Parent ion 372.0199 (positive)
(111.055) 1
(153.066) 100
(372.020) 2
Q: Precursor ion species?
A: [M+H]+
Q: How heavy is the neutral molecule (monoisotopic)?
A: 371.0131
Q: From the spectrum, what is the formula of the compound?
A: C13H14IN3O2
Q: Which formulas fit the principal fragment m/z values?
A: 153.066 C7H9N2O2+
Q: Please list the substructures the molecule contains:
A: amide; lactam; benzene ring
Q: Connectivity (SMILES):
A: c1cc(NC(=O)CC2CC(C)=NNC2=O)ccc1I
Q: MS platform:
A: Orbitrap ID-X
Q: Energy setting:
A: 15% (normalized)
